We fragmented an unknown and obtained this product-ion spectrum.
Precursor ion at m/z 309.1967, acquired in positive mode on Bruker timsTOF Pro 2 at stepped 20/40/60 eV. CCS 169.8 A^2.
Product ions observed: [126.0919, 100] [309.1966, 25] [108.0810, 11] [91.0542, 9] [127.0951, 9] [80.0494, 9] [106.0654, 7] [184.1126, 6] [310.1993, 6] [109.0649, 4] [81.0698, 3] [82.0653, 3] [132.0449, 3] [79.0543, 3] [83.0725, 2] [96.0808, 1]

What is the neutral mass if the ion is [M+H]+? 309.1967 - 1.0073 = 308.1894 Da.
Against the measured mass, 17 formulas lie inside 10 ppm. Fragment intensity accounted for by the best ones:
C20H24N2O +1.8 ppm, 91%
C17H25FN2O2 -1.9 ppm, 87%
C10H22F2N8O +3.1 ppm, 80%
C17H28N2OS -9.1 ppm, 87%
C20H24N2O explains the most fragment signal, so it is taken as the formula (+1.8 ppm, 10 rings plus double bonds).
The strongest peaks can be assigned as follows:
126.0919 C7H12NO+, loss of C13H13N
108.0810 C7H10N+, loss of C13H15NO
106.0654 C7H8N+, loss of C13H17NO
91.0542 C7H7+, loss of C13H18N2O; benzyl/tropylium
80.0494 C5H6N+, loss of C15H19NO
Fragment-to-structure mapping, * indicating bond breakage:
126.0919 *C(=O)CCC1CCCN1
108.0810 *Cc1ccccc1N*
106.0654 *Cc1ccccc1N*
91.0542 *Cc1ccccc1
Annotation: O=C(CCC1CCCN1)Nc1ccccc1Cc1ccccc1, C20H24N2O
